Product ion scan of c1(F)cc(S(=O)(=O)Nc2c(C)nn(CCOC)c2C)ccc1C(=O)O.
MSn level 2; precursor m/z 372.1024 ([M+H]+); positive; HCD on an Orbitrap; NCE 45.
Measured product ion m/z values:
above 30% of base peak: 59.0491 [C3H7O+]; 69.0446; 83.0603; 96.0681 [C5H8N2+]; 97.0759 [C5H9N2+]; 100.0756; 124.0869 [C6H10N3+]; 128.0944; 168.1133 [C8H14N3O+]
5-30%: 95.0603 [C5H7N2+]; 122.0712 [C6H8N3+]; 169.1211 [C8H15N3O+]
